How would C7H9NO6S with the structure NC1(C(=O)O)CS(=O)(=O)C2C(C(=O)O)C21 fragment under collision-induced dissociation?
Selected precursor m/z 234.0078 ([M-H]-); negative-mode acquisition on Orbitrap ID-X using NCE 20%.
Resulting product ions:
abundant (>30%): 82.066 108.045 126.056
less abundant (5-30%): 85.029 146.028 66.034 234.007
low abundance (<5%): 63.962 190.017
